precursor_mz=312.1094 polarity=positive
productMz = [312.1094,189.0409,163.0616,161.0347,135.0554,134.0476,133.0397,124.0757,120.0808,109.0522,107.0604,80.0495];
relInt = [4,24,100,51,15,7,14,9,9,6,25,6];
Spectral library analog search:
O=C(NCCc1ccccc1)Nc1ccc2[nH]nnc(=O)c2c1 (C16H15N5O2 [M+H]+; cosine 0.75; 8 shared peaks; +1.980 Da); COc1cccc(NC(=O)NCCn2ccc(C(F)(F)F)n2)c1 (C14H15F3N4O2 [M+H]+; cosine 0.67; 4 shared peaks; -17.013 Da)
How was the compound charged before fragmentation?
[M+H]+
Candidate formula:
C15H13N5O3
Which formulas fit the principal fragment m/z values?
189.0409 C8H5N4O2+; 163.0616 C7H7N4O+; 135.0554 C7H7N2O+; 134.0476 C7H6N2O+; 133.0397 C7H5N2O+; 124.0757 C7H10NO+; 107.0604 C6H7N2+; 80.0495 C5H6N+
List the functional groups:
methoxy, urea, benzene ring
Write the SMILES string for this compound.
COc1ccc(NC(=O)Nc2ccc3[nH]nnc(=O)c3c2)cc1
MS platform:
Orbitrap ID-X
Energy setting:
30% (normalized)
